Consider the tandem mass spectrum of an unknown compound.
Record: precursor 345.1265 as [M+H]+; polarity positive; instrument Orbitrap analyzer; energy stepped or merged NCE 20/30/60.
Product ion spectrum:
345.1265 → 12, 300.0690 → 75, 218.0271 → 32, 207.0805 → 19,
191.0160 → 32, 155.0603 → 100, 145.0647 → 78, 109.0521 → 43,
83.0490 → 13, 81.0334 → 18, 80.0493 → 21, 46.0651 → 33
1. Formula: C18H20N2O3S
2. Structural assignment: CN(C)C(CNS(=O)(=O)c1ccc2ccccc2c1)c1ccco1
